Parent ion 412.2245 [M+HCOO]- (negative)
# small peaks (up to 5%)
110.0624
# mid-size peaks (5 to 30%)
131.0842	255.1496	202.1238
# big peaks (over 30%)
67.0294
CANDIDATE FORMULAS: C22H29N3O2 (+0.9 ppm), C17H35FNO4P (-6.7 ppm), C20H28F3N3 (+7.5 ppm); 31 CHNOPSFCl formulas within 10 ppm
FORMULA: C22H29N3O2
FRAGMENTS: 202.1238 C13H16NO-, 67.0294 C3H3N2-
SMILES: c1cc(CCCC(=O)NC2CC(Cn3ccnc3)CC2O)ccc1C1CC1
INSTRUMENT: Bruker timsTOF Pro 2
COLLISION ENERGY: 60 eV
CCS: 209.4
